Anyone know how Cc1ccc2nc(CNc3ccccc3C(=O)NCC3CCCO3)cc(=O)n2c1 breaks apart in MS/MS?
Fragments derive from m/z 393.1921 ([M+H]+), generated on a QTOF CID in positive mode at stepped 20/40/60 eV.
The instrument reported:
92.050 10 C6H6N+
120.045 11 C7H6NO+
145.076 24 C9H9N2+
173.071 45 C10H9N2O+
236.119 7 C15H14N3+
264.114 7 C16H14N3O+
292.109 100 C17H14N3O2+
393.193 50 C22H25N4O3+
